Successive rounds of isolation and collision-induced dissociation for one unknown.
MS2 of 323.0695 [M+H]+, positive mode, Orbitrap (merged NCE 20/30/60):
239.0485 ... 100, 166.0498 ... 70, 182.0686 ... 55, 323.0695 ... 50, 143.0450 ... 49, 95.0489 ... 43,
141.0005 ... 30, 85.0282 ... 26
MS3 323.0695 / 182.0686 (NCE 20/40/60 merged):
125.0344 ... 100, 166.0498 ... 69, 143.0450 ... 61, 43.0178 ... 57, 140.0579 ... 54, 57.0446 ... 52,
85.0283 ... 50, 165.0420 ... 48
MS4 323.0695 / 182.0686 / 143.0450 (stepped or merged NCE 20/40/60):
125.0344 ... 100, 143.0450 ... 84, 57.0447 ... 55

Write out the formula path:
C14H15N2O5S+, minus C6H5O2S gives C8H10N2O3+, minus C3H3 gives C5H7N2O3+
Deduce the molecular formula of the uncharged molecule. C14H14N2O5S
Proposed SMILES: CC(=NNS(=O)(=O)c1ccccc1)c1c(O)cc(C)oc1=O
